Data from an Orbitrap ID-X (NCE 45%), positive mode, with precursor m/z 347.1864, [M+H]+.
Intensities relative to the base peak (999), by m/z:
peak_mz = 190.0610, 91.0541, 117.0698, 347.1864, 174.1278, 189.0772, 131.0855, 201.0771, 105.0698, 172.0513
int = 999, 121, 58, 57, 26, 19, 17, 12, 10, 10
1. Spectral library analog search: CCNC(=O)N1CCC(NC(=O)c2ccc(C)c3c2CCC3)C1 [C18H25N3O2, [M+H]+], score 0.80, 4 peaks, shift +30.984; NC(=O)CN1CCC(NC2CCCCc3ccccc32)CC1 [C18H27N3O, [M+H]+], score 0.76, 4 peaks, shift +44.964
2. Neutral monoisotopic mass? 346.1794
3. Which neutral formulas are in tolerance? C13H23F5N4O (-0.2 ppm), C11H20F2N10O (+0.5 ppm), C21H22N4O (-0.7 ppm), C16H22F4N4 (+3.1 ppm), C18H28F2O2S (+3.8 ppm); 23 CHNOPSFCl formulas within 5 ppm
4. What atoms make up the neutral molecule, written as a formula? C21H22N4O
5. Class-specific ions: 91.0541 = benzyl/tropylium
6. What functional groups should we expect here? amide, benzene ring, piperidine
7. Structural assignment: O=C(c1ncn(-c2ccccc2)n1)N1CCC(Cc2ccccc2)CC1
